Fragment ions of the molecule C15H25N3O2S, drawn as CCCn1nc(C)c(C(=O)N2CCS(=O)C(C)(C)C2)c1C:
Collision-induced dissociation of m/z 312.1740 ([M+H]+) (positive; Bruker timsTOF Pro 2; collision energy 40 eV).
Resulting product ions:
mzs <- c(77.006, 95.061, 97.076, 98.060, 109.077, 123.056, 138.116, 139.123, 141.066, 151.123, 165.103, 183.113, 194.129, 208.145, 220.144, 236.177, 262.191, 312.174)
intensities <- c(22, 5, 21, 22, 6, 100, 16, 37, 4, 6, 99, 7, 14, 9, 5, 9, 5, 11)
CCS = 174.9
